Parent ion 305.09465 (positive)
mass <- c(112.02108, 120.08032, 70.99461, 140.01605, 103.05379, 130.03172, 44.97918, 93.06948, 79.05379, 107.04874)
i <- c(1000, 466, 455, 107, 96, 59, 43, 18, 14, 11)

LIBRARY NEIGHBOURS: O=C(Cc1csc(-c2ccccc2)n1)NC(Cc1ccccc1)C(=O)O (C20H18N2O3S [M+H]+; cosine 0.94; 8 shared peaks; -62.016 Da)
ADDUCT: [M+H]+
FORMULA: C15H16N2O3S
SMILES: Cc1nc(CC(=O)NC(Cc2ccccc2)C(=O)O)cs1
NAME: EiM08-15093
INSTRUMENT: Orbitrap ID-X
COLLISION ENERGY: NCE 60
